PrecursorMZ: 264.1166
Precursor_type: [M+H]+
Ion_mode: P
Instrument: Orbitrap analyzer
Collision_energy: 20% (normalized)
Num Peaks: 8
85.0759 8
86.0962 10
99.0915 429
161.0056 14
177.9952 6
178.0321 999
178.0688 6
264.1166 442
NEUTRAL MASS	263.1092
PRECURSOR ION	C13H18N3OS+
FRAGMENTS	178.0321 C9H8NOS+; 99.0915 C5H11N2+
FORMULA	C13H17N3OS
RDBE	7
GROUPS	methoxy; secondary amine; tertiary amine; benzene ring; piperazine; thiazole
SMILES	COc1ccc2nc(CN3CCNCC3)sc2c1
